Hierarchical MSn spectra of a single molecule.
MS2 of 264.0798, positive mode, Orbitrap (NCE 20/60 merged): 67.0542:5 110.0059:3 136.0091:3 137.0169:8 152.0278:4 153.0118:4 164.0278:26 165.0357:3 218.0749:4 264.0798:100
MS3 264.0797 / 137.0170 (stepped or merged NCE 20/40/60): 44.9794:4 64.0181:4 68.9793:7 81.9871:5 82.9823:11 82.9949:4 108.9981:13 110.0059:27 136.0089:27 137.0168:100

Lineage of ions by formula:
C12H14N3O2S+, minus C6H9NO2 gives C6H5N2S+
How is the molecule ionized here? [M+H]+. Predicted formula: C12H13N3O2S. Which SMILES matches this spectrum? c1csc2ncnc(N3CCCC(C(=O)O)C3)c12.
